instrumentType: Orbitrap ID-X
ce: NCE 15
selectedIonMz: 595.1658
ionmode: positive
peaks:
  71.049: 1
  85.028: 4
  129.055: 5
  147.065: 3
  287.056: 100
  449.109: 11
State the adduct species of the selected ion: [M+H]+. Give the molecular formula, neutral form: C27H30O15. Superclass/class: Flavonoids / Flavonoid glycosides. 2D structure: CC1OC(OC2C(O)C(CO)OC(Oc3c(-c4ccc(O)cc4)oc4cc(O)cc(O)c4c3=O)C2O)C(O)C(O)C1O. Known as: 3''-O-L-Rhamnopyranosylastragalin.
